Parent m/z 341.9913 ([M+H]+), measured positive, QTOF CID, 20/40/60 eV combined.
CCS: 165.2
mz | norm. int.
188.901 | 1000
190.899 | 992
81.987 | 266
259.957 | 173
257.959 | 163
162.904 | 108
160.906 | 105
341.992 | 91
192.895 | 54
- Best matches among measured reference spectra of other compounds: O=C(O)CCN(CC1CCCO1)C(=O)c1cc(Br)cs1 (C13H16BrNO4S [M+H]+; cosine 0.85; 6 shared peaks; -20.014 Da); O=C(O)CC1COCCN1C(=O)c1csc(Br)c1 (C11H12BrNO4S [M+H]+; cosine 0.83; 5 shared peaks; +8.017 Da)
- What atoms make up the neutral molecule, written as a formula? C12H12BrN3O2S
- Which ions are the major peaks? 257.959 C9H9BrNOS+, 188.901 C5H2BrOS+, 160.906 C4H2BrS+, 81.987 C4H2S+
- Which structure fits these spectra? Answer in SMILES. Cc1nc(C2CCCN2C(=O)c2csc(Br)c2)no1
